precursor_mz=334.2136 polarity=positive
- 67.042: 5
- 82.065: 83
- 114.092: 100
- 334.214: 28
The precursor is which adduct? [M+H]+. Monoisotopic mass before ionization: 333.2052. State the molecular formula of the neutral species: C18H27N3O3. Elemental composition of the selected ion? C18H28N3O3+. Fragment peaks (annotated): 114.092 C6H12NO+, 82.065 C5H8N+, 67.042 C4H5N+. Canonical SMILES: COc1ccccc1N1CCN(C(=O)C2CC(OC)CN2C)CC1. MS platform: Bruker timsTOF Pro 2. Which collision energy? stepped 20/40/60 eV. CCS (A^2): 183.9.
